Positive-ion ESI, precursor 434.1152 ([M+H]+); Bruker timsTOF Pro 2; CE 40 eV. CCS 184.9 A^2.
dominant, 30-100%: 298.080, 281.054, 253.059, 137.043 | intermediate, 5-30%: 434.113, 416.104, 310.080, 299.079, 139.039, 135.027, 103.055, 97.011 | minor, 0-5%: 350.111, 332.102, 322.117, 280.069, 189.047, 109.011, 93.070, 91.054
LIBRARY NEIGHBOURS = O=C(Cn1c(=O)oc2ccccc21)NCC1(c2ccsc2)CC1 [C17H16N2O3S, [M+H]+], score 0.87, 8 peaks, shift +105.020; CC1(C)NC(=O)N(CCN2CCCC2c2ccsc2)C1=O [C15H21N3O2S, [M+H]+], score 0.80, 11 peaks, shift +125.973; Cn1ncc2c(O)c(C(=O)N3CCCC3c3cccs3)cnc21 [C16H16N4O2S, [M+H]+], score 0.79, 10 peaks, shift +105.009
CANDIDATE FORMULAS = C16H16FN9O3S (-0.4 ppm), C21H18F3N3O2S (+1.7 ppm), C12H24N3O12P (-4.2 ppm), C11H22ClFN7O6P (+8.7 ppm); 248 CHNOPSFCl formulas within 10 ppm
FORMULA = C21H18F3N3O2S
PRECURSOR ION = C21H19F3N3O2S+
NAME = 6-methyl-3-[2-(thiophen-2-yl)pyrrolidine-1-carbonyl]-1-[2-(trifluoromethyl)phenyl]-1,4-dihydropyridazin-4-one
SMILES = s1cccc1C1CCCN1C(=O)c1nn(-c2ccccc2C(F)(F)F)c(C)cc1=O
